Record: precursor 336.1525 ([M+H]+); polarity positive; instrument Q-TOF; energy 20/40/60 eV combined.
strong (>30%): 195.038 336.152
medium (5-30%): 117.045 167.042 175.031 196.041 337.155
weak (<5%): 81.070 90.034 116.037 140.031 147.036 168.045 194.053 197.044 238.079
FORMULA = C17H19F2N3O2
RDBE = 9
GROUPS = amide; benzene ring; morpholine; imidazole
SMILES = O=C(c1ccc2[nH]c(C(F)F)nc2c1)N1CCOCC1C1CCC1
NAME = 5-(3-cyclobutylmorpholine-4-carbonyl)-2-(difluoromethyl)-1H-1,3-benzodiazole
